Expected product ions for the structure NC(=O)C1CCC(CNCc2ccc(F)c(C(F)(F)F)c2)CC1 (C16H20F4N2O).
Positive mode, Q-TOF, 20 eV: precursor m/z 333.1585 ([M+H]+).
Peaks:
# big peaks [over 30%]
333.159,177.033,140.108
# mid-size peaks [5 to 30%]
123.081,97.102,95.086
# small peaks [up to 5%]
194.060,122.097,112.113
Collision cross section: 182.8
